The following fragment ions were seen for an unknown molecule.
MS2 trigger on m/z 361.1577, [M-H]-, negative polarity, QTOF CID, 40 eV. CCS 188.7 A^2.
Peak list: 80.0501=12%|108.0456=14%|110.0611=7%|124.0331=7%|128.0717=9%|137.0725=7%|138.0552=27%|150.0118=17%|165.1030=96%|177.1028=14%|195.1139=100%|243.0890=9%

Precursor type [M-H]-; M(neutral) = 361.1577 + 1.0073 = 362.1650 Da.
Q: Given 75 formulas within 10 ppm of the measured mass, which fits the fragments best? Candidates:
C19H23FN2O4 +2.2 ppm, 100%
C15H22N8OS +3.4 ppm, 100%
C19H26N2O3S -4.0 ppm, 100%
Spectrum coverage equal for C19H23FN2O4 and C15H22N8OS. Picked C19H23FN2O4, +2.2 ppm, RDBE 9.
Fragments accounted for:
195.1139 C10H15N2O2-, loss of C9H7FO2
177.1028 C10H13N2O-, loss of C9H9FO3
165.1030 C9H13N2O-, loss of C10H9FO3
150.0118 C8H3FO2-, loss of C11H19N2O2
138.0552 C7H8NO2-, loss of C12H14FNO2
128.0717 C6H10NO2-, loss of C13H12FNO2
124.0331 C7H5FO-, loss of C12H17N2O3
108.0456 C6H6NO-, loss of C13H16FNO3
80.0501 C5H6N-, loss of C14H16FNO4
Annotation: COc1ccc(CC(=O)N2C(C(=O)NC3CC3)CC3OCCC32)c(F)c1, C19H23FN2O4
